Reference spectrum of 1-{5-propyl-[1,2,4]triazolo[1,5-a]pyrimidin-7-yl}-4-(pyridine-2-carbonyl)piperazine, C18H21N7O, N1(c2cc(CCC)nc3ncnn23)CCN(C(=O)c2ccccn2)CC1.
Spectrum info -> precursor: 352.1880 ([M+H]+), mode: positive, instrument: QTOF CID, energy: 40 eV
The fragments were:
78.0342,15
106.0293,11
145.0767,28
147.0559,2
149.0714,8
175.0873,100
177.1144,2
204.1254,16
352.1888,6
CCS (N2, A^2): 184.5
